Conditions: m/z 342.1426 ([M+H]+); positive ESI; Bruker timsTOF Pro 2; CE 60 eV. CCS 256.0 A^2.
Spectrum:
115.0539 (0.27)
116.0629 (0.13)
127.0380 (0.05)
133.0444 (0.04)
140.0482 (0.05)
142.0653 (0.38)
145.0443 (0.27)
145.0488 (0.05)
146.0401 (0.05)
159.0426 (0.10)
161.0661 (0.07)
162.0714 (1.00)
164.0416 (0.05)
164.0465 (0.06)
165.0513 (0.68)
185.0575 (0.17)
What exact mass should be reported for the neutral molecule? 341.1351. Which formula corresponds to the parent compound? C16H18F3N3O2. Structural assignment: O=C(CNC(=O)NC1CC1)NC1CC1c1ccccc1C(F)(F)F. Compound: 2-[(cyclopropylcarbamoyl)amino]-N-{2-[2-(trifluoromethyl)phenyl]cyclopropyl}acetamide.
